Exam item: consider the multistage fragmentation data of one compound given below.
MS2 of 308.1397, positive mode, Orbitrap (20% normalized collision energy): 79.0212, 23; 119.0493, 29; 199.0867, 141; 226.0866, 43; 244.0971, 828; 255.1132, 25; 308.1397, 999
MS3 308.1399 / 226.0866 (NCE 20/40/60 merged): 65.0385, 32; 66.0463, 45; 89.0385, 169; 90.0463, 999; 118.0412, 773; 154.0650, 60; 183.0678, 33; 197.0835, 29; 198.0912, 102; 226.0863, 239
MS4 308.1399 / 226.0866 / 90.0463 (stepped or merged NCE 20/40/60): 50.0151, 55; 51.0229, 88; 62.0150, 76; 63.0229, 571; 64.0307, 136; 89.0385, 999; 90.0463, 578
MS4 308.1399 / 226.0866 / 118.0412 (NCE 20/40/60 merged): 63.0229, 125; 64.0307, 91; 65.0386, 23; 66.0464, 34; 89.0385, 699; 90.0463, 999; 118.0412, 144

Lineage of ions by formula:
C18H18N3O2+, minus C4H6N2 gives C14H12NO2+, minus C7H6NO2 gives C7H6+
C18H18N3O2+, minus C4H6N2 gives C14H12NO2+, minus C6H6NO gives C8H6O+
1. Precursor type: [M+H]+
2. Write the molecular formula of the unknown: C18H17N3O2
3. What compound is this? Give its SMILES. Cc1ccc(OCc2cccc(C(=O)N3CC(C#N)C3)c2)cn1
